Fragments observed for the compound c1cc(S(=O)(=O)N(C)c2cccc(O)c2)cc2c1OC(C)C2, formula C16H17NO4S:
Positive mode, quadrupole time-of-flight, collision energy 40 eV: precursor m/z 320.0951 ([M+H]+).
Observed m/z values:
123.069 100 C7H9NO+
122.061 47 C7H8NO+
133.065 24 C9H9O+
149.060 14
105.071 6 C8H9+
79.055 3 C6H7+
197.028 3 C9H9O3S+
103.055 3 C8H7+
77.039 2 C6H5+
94.042 2 C6H6O+
